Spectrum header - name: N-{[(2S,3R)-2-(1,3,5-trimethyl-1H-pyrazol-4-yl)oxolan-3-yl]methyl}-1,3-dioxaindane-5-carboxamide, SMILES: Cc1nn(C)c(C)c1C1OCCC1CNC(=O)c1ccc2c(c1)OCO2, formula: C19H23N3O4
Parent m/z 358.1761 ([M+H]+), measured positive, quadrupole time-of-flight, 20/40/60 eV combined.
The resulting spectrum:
83.0493 / 55
111.0921 / 17
121.0286 / 19
149.0237 / 100
151.1231 / 17
181.1341 / 71
193.1339 / 49
248.0922 / 67
